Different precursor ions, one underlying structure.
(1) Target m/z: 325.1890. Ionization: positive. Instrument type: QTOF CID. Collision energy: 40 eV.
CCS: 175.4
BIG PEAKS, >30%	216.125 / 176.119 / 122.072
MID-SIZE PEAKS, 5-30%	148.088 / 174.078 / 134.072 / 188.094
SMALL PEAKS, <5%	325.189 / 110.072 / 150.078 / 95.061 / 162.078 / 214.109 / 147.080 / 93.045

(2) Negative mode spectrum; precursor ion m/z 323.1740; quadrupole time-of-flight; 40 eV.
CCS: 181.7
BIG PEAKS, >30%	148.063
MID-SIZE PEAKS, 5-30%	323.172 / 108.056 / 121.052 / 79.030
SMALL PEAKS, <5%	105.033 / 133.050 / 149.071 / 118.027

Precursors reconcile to 324.1817 from 325.1890 as [M+H]+; 324.1813 from 323.1740 as [M-H]-.
FORMULA: C16H20N8
FRAGMENTS: from the [M-H]- precursor, 148.063 C6H6N5-, 121.052 C5H5N4-, 108.056 C5H6N3-, 105.033 C5H3N3-, 79.030 C4H3N2-
SMILES: Cc1ccc(N2CCCC(Nc3ncnc4c3cnn4C)C2)nn1
NAME: N-{1-methyl-1H-pyrazolo[3,4-d]pyrimidin-4-yl}-1-(6-methylpyridazin-3-yl)piperidin-3-amine
